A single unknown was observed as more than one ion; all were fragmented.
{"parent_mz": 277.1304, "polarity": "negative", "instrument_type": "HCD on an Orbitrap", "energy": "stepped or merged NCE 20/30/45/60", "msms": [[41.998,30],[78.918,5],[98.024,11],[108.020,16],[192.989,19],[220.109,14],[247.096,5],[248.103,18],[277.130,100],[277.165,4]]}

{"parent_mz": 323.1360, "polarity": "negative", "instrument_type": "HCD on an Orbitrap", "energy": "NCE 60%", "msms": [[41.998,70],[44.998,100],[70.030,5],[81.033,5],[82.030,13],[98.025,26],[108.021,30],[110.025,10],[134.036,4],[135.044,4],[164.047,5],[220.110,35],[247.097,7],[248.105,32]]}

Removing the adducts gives 278.1377 from 277.1304 as [M-H]-; 278.1378 from 323.1360 as [M+HCOO]-.
MolecularFormula: C13H18N4O3
Determine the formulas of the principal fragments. from the [M-H]- precursor, 248.103 C12H14N3O3-; 220.109 C11H14N3O2-; 108.020 C4H2N3O-; 98.024 C4H4NO2-; 41.998 CNO-
Annotated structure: O=C1CC(C(=O)Nc2cnn(CC3CCCO3)c2)CN1
